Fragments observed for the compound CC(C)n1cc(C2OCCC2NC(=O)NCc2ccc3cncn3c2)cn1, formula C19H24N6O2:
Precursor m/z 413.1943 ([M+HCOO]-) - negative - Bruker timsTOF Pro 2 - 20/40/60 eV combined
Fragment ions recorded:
117.0452(4) C7H5N2- / 119.0613(16) C7H7N2- / 144.0568(2) C8H6N3- / 146.0725(100) C8H8N3- / 367.1883(27) C19H23N6O2- / 413.1941(6)
CCS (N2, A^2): 211.4
